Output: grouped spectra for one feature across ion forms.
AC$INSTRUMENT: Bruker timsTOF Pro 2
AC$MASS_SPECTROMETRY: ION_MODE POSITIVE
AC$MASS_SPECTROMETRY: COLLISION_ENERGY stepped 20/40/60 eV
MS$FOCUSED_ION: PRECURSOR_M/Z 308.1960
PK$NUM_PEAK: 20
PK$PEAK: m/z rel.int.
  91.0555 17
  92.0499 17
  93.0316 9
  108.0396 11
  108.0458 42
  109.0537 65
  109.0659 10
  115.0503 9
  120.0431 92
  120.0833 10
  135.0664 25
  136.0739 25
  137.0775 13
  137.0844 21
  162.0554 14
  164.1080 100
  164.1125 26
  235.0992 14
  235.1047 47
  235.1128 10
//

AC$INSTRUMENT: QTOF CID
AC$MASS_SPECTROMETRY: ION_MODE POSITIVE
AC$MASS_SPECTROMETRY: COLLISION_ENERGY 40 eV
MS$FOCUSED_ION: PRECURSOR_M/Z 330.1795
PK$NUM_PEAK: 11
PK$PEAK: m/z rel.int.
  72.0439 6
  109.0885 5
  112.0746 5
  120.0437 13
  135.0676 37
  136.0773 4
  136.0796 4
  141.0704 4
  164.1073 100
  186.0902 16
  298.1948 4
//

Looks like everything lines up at 307.1887 from 308.1960 as [M+H]+, 307.1903 from 330.1795 as [M+Na]+ neutral.
Q: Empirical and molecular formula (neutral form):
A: C16H25N3O3
Q: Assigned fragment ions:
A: from the [M+Na]+ precursor, 164.1073 C10H14NO+, 135.0676 C8H9NO+, 120.0437 C7H6NO+, 109.0885 C7H11N+, 72.0439 C3H6NO+
Q: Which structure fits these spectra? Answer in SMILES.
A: CCOc1ccccc1NC(C)C(=O)NC(=O)NC(C)(C)C
